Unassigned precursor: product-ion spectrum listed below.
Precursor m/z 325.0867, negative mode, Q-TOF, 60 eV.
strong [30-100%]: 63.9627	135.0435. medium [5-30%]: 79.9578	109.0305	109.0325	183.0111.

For [M-H]- the neutral molecule weighs 325.0867 + 1.0073 = 326.0940.
formula_candidates=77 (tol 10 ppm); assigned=C14H18N2O5S; error=+1.0 ppm; rdbe=7
The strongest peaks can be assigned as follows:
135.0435 C8H7O2-, loss of C6H10N2O3S
109.0325 C3H9O2S-, loss of C11H8N2O3
109.0305 C6H5O2-, loss of C8H12N2O3S
79.9578 O3S-, loss of C14H17N2O2
63.9627 O2S-, loss of C14H17N2O3
Parts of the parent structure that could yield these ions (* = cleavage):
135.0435 *c1ccc2c(c1)OCCO2
The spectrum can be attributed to N-[(2,3-dihydro-1,4-benzodioxin-6-yl)methyl]-1,1-dioxo-1lambda6-thiomorpholine-4-carboxamide, C14H18N2O5S, O=C(NCc1ccc2c(c1)OCCO2)N1CCS(=O)(=O)CC1.
Alternative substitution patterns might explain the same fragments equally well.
